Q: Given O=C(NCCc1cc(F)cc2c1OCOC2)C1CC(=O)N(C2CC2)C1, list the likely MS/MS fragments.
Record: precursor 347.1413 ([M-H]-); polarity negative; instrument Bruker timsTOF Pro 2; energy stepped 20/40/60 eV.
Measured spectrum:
strong (above 30% of base peak): 137.041,278.083,347.141. medium (5-30%): 98.025,151.061,167.051,167.081. weak (below 5%): 167.054.
CCS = 181.6
